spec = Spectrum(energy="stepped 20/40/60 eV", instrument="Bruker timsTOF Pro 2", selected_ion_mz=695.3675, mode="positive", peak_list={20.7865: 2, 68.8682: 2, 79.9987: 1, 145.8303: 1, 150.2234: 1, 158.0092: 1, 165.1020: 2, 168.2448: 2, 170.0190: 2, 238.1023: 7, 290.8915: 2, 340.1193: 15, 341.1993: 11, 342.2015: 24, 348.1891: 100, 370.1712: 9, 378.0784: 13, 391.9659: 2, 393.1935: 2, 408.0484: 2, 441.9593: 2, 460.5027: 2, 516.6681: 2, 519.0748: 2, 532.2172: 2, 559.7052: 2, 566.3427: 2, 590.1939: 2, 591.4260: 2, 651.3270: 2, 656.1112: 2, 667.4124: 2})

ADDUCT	[2M+H]+
FORMULA	C19H23F2N3O
SMILES	c1(C(=O)N2CCC(Cc3ccc(F)c(F)c3)CC2)c(C)nn(C)c1C
NAME	4-[(3,4-difluorophenyl)methyl]-1-(1,3,5-trimethyl-1H-pyrazole-4-carbonyl)piperidine
